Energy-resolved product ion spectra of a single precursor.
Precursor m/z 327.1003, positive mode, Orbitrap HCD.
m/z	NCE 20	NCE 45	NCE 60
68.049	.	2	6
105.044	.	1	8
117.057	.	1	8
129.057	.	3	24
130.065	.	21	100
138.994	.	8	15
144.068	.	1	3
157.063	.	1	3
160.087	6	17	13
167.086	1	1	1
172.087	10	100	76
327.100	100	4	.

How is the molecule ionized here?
[M+H]+
Annotate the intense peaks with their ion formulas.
172.087 C10H10N3+; 160.087 C9H10N3+; 138.994 C7H4ClO+
What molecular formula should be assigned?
C17H15ClN4O
Candidate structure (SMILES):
Cn1nc(-c2ccccn2)cc1CNC(=O)c1cccc(Cl)c1
